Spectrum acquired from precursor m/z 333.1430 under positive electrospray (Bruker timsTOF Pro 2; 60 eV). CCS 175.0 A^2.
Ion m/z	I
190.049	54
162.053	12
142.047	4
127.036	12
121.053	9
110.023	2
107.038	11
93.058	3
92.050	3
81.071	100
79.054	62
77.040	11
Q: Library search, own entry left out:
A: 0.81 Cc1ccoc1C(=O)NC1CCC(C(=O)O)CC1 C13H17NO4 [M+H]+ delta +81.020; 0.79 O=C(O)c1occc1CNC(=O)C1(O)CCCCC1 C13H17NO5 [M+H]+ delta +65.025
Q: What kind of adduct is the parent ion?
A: [M+H]+
Q: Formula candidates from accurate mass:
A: C12H21ClN6O3 (-1.9 ppm), C15H19F3N2O3 (+2.8 ppm), C13H16N8O3 (+3.6 ppm), C10H26ClN4O4P (-6.9 ppm), C20H19F3O (-9.3 ppm); 61 CHNOPSFCl formulas within 10 ppm
Q: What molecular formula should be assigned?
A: C15H19F3N2O3
Q: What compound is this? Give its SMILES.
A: C1(O)CCC(C(=O)NCc2cccc(OCC(F)(F)F)n2)CC1
